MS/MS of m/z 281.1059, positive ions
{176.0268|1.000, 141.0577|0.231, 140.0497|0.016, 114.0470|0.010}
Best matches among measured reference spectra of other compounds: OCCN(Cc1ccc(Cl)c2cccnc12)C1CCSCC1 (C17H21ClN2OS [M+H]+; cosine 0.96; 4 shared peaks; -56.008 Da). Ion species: [M+H]+. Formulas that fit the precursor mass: C7H17ClN8S (+0.3 ppm), C14H17ClN2O2 (+2.7 ppm), C10H10F2N8 (-3.7 ppm), C8H17F4N2O2P (+8.0 ppm); 32 CHNOPSFCl formulas within 10 ppm. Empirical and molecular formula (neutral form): C14H17ClN2O2. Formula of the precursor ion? C14H18ClN2O2+. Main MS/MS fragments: 176.0268 C10H7ClN+; 141.0577 C10H7N+. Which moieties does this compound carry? alcohol, methoxy, secondary amine, benzene ring, pyridine, aryl chloride. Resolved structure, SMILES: COCC(CO)NCc1ccc(Cl)c2cccnc12. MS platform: Bruker timsTOF Pro 2. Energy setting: 40 eV. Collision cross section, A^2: 160.1.
